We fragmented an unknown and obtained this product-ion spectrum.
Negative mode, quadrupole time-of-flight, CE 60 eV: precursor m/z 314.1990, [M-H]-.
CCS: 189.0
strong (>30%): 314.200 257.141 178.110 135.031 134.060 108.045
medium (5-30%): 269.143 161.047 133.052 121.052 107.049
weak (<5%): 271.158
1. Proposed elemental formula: C17H25N5O
2. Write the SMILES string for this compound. C1CN(c2ncc(NC(=O)C3CC4CCC3CC4)cn2)CCN1
